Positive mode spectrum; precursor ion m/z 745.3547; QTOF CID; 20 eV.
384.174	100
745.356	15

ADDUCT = [2M+Na]+
FORMULA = C19H27N3O2S
